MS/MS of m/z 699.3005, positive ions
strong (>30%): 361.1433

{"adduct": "[2M+Na]+", "neutral_mass": "338.1543", "formula": "C19H19FN4O", "rdbe": "12", "instrument": "Bruker timsTOF Pro 2", "collision_energy": "20/40/60 eV combined", "ccs": "261.3"}
